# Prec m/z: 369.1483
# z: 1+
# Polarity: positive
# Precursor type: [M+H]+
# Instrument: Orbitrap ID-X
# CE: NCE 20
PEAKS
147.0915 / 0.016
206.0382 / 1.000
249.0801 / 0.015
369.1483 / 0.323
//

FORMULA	C18H20N6OS
FRAGMENTS	206.0382 C9H8N3OS+
NAME	1-[4-methyl-2-(1-methyl-1H-pyrazol-4-yl)-1,3-thiazole-5-carbonyl]-2-(pyridin-3-yl)piperazine
SMILES	Cc1nc(-c2cnn(C)c2)sc1C(=O)N1CCNCC1c1cccnc1
